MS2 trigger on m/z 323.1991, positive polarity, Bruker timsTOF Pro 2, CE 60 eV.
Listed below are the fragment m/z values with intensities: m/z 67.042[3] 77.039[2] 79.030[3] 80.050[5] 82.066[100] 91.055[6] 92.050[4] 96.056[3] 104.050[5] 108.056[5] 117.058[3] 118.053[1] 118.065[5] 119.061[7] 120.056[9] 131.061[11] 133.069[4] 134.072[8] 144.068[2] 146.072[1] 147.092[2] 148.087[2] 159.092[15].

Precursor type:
[M+H]+
Composition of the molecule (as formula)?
C18H22N6
Report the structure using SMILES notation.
CCn1c(CN2CCC(Nc3ncccn3)C2)nc2ccccc21
